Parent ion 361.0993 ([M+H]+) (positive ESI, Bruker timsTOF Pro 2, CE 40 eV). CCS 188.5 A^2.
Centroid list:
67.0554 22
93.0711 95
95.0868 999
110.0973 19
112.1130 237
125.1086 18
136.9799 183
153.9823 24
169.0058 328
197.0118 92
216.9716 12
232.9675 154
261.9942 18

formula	C15H21ClN2O4S
smiles	COC(=O)c1ccc(S(=O)(=O)NC2CCCCC2CN)cc1Cl
